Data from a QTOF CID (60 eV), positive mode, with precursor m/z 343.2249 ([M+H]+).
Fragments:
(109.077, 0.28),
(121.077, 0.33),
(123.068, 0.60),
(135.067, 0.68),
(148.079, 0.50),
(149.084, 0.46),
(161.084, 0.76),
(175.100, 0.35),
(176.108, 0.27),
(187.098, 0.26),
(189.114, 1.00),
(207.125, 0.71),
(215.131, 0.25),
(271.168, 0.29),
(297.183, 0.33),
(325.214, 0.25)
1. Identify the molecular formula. C18H26N6O
2. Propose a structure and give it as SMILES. Cc1n[nH]cc1C1CCN(c2cc(N3CCCC3CO)ncn2)CC1
